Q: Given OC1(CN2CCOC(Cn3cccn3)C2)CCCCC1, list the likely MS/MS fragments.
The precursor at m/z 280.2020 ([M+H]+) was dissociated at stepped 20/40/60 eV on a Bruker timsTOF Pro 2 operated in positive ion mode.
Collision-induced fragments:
(67.0545,5),(80.0495,5),(81.0456,6),(86.0602,4),(93.0703,4),(95.0606,4),(95.0859,17),(100.0764,5),(107.0608,36),(112.0762,6),(125.0714,15),(168.1139,19),(180.1136,4),(194.1545,6),(262.1919,100),(280.2023,65)
Collision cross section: 160.6
